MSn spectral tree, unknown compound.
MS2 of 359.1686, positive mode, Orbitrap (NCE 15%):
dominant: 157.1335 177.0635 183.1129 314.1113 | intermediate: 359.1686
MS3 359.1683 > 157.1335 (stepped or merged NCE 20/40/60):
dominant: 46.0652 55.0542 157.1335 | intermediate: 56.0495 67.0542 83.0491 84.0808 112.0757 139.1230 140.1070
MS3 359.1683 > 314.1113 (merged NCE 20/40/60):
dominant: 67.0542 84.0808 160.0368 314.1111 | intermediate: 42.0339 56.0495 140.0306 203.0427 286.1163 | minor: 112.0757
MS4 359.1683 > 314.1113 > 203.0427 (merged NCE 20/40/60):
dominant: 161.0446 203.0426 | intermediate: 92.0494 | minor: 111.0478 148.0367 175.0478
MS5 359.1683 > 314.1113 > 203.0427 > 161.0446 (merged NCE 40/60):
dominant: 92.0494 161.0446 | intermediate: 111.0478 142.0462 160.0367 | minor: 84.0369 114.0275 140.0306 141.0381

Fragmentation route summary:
C16H22F3N4O2+ -(C8H5F3N2O)-> C8H17N2O+
C16H22F3N4O2+ -(C2H7N)-> C14H15F3N3O2+ -(C6H9NO)-> C8H6F3N2O+ -(CNO)-> C7H6F3N+
adduct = [M+H]+
formula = C16H21F3N4O2
smiles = CCNC(=O)C1(CNC(=O)NCc2cnccc2C(F)(F)F)CCC1
